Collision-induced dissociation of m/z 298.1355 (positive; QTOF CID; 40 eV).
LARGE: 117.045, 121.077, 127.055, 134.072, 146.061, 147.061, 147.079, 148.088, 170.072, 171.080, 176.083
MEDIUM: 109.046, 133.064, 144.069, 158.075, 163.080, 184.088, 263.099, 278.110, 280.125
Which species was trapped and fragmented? [M+H]+
In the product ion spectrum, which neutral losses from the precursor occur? H2O (water) to 280.125
What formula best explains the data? C17H16FN3O
Which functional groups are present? alcohol, aniline nitrogen, nitrile, benzene ring, pyridine, pyrrolidine, aryl fluoride
Putative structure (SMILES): Cc1ccnc(N2CC(O)CC2c2ccc(F)cc2)c1C#N
